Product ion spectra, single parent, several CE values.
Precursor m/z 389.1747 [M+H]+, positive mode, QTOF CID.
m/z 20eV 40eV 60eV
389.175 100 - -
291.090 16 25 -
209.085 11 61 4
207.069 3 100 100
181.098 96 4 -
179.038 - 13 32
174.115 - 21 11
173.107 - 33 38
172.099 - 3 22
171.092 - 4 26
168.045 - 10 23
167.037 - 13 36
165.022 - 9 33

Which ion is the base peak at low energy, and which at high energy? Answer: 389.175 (C20H26ClN4O2+) and 207.069 (C11H12ClN2+), respectively.
Q: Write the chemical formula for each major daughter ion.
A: 291.090 C15H16ClN2O2+, 209.085 C11H14ClN2+, 207.069 C11H12ClN2+, 181.098 C9H13N2O2+, 179.038 C9H8ClN2+, 174.115 C11H14N2+, 173.107 C11H13N2+, 172.099 C11H12N2+
Q: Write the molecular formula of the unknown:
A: C20H25ClN4O2
Q: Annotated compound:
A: 3-(3-tert-butyl-1,2,4-oxadiazol-5-yl)-1-(7-chloro-4-cyclopropyl-1,2,3,4-tetrahydroquinoxalin-1-yl)propan-1-one
Q: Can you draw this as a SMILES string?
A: CC(C)(C)c1noc(CCC(=O)N2CCN(C3CC3)c3ccc(Cl)cc32)n1
